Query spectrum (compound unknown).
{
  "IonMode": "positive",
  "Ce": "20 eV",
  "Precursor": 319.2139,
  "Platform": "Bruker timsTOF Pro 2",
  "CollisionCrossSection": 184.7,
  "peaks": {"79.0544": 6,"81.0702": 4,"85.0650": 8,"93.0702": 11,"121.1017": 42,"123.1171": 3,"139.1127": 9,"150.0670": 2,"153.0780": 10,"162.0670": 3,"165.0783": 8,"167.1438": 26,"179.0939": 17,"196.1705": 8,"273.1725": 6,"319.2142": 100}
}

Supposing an [M+H]+ ion, M works out to 319.2139 - 1.0073 = 318.2066 Da.
Formula: C17H26N4O2, +3.3 ppm, RDBE 7 (one of 14 candidates at 10 ppm).
Fragment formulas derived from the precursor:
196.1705 C12H22NO+, loss of C5H5N3O
179.0939 C8H11N4O+, loss of C9H16O
167.1438 C11H19O+, loss of C6H8N4O
165.0783 C7H9N4O+, loss of C10H18O
153.0780 C6H9N4O+, loss of C11H18O
139.1127 C9H15O+, loss of C8H12N4O
121.1017 C9H13+, loss of C8H14N4O2
93.0702 C7H9+, loss of C10H18N4O2
85.0650 C5H9O+, loss of C12H18N4O
The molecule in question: 3-amino-N-{3-ethoxyspiro[3.5]nonan-1-yl}-N-methylpyrazine-2-carboxamide (C17H26N4O2), SMILES Nc1nccnc1C(=O)N(C)C1CC(OCC)C12CCCCC2.
The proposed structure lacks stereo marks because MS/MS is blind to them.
